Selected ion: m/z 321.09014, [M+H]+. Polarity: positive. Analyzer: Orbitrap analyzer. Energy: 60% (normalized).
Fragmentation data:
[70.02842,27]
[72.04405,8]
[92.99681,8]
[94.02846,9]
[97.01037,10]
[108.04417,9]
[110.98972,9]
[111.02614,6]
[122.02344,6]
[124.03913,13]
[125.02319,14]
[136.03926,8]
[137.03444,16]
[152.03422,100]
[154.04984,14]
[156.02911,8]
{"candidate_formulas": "C15H16N2O4S (-0.7 ppm), C8H11ClF2N10 (+1.2 ppm), C15H22ClFS2 (-2.1 ppm), C10H19F2O7P (-2.4 ppm), C15H14ClFN4O (-3.6 ppm); 40 CHNOPSFCl formulas within 5 ppm", "formula": "C15H16N2O4S", "fragments": "154.04984 C7H8NO3+, 152.03422 C7H6NO3+, 137.03444 C6H5N2O2+, 124.03913 C6H6NO2+, 70.02842 C3H4NO+", "rdbe": "9", "smiles": "COc1cc(=O)[nH]cc1C(=O)N1CCOC(c2ccsc2)C1"}
